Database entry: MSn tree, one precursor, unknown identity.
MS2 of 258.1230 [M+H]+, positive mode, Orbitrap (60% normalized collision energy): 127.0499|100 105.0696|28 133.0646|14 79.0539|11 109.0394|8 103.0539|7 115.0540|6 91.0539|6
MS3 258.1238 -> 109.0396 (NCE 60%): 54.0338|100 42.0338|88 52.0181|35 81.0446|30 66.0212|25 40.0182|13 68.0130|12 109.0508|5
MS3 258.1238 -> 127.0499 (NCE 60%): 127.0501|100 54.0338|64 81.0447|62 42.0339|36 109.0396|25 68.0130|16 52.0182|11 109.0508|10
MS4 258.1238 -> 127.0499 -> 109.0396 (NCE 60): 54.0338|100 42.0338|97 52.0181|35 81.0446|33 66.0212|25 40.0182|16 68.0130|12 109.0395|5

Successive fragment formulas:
C14H16N3O2+ -(C9H11NO)-> C5H5N2O+
1. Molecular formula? C14H15N3O2
2. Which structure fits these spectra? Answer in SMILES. Cn1cnc(C(=O)NC2c3ccccc3CC2O)c1
